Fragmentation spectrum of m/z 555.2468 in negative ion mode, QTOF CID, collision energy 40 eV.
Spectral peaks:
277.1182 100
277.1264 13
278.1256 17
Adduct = [2M-H]-
Formula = C14H18N2O4
